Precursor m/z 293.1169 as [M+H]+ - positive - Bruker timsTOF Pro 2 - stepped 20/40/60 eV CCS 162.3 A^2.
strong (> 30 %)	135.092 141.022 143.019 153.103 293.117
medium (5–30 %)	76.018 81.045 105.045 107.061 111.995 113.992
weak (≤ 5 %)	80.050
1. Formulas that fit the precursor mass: C14H17ClN4O (+1.8 ppm), C15H12N6O (+8.1 ppm), C7H13F5N6O (+8.6 ppm); 41 CHNOPSFCl formulas within 10 ppm
2. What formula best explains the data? C14H17ClN4O
3. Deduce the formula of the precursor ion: C14H18ClN4O+
4. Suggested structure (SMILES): Clc1cccnc1NCC1CCCOC1c1ccn[nH]1
